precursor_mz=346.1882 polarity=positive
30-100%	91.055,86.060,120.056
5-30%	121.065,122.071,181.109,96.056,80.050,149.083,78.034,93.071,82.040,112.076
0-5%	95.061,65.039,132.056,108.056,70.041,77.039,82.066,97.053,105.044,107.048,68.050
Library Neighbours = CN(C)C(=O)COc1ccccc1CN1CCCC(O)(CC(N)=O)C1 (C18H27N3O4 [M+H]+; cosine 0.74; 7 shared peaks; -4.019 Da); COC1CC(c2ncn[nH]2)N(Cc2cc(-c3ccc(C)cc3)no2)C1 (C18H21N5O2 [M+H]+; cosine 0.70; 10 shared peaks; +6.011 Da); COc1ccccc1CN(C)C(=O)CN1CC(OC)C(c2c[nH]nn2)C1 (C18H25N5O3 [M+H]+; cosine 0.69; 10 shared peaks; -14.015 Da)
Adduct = [M+H]+
Neutral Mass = 345.1801
Formula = C17H23N5O3
Fragments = 120.056 C6H6N3+; 91.055 C7H7+; 86.060 C4H8NO+
Groups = amide, methoxy, tertiary amine, benzene ring, pyrrolidine
Name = 2-[(2S,4R)-4-methoxy-2-(1H-1,2,4-triazol-5-yl)pyrrolidin-1-yl]-N-[(2-methoxyphenyl)methyl]acetamide
Smiles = C1C(OC)CC(c2ncn[nH]2)N1CC(=O)NCc1ccccc1OC
Instrument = Bruker timsTOF Pro 2
Collision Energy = 60 eV
Ccs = 183.4
